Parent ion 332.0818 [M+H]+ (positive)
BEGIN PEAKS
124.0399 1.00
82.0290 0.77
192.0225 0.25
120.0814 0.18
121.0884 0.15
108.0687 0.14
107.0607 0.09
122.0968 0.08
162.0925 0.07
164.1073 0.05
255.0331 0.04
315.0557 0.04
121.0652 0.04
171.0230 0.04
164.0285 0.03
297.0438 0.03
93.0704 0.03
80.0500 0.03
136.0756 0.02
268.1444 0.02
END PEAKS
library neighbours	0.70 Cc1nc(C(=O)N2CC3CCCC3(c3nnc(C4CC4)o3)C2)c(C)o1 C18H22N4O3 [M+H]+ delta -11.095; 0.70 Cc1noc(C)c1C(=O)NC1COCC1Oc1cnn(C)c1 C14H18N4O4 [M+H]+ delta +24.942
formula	C14H13N5O3S
fragments	192.0225 C8H6N3OS+; 124.0399 C6H6NO2+; 82.0290 C4H4NO+
smiles	c1c(-c2csc(NC(=O)c3c(C)noc3C)n2)c[nH]c1C(N)=O
instrument	Bruker timsTOF Pro 2
collision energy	40 eV
ccs	180.6
